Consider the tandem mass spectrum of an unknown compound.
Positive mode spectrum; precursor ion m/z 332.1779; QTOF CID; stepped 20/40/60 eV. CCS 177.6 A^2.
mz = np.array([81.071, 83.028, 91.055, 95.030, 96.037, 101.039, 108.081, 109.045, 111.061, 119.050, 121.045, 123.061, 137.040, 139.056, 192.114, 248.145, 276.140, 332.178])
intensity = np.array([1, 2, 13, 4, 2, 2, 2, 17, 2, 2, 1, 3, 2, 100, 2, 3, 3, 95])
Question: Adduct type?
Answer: [M+H]+
Question: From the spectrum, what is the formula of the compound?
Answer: C18H22FN3O2
Question: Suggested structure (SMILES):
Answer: Cc1noc(C23CCCC2CN(Cc2cc(CO)ccc2F)C3)n1
